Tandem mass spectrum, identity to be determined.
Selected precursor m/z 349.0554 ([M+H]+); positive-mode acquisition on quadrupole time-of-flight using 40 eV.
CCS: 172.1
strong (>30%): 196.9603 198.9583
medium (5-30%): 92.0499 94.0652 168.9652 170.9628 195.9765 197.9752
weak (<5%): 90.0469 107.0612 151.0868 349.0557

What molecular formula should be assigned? C16H17BrN2O2
Structure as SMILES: Cc1ccc(C(=O)N(CCO)Cc2cccnc2)c(Br)c1
What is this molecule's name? 2-bromo-N-(2-hydroxyethyl)-4-methyl-N-[(pyridin-3-yl)methyl]benzamide
